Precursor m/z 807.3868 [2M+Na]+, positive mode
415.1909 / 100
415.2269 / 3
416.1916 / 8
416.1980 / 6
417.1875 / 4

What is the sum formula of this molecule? C18H28N6O2S. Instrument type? Bruker timsTOF Pro 2. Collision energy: 40 eV. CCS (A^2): 285.1.
